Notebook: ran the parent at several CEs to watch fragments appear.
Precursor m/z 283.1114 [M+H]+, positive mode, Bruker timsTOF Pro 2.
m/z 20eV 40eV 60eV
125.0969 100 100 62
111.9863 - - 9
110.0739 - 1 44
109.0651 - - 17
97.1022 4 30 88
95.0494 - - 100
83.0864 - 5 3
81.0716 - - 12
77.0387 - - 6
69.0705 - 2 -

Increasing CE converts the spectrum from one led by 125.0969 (C8H13O+) to one led by 95.0494 (C6H7O+).
1. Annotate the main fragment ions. 125.0969 C8H13O+, 110.0739 C7H10O+, 109.0651 C7H9O+, 97.1022 C7H13+, 95.0494 C6H7O+, 81.0716 C6H9+
2. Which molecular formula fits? C13H18N2O3S
3. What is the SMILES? CC1(C)C(C(=O)NCc2nc(C(=O)O)cs2)C1(C)C
